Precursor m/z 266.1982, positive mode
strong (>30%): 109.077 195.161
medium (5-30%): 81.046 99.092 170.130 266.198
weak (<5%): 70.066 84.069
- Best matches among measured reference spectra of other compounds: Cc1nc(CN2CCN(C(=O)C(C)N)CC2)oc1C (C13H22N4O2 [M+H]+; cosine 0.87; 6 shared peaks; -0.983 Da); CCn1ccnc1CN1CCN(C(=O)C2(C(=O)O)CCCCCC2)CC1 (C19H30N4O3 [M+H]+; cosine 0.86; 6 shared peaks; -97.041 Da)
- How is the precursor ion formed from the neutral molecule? [M+H]+
- Molecular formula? C13H23N5O
- Peak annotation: 195.161 C10H19N4+; 170.130 C8H16N3O+; 109.077 C6H9N2+; 99.092 C5H11N2+; 81.046 C4H5N2+
- SMILES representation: CCNC(=O)N1CCN(Cc2nccn2CC)CC1
- Instrument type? Bruker timsTOF Pro 2
- CE: stepped 20/40/60 eV
